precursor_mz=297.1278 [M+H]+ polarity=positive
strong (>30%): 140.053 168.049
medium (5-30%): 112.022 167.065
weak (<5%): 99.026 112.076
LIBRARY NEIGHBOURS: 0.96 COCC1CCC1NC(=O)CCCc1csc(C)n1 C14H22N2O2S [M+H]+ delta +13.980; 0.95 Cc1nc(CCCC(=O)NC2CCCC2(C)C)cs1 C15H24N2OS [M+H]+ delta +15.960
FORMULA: C14H20N2O3S
SMILES: Cc1nc(CCCC(=O)NC2CCC(C(=O)O)C2)cs1
INSTRUMENT: Bruker timsTOF Pro 2
COLLISION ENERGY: 40 eV
CCS: 170.2
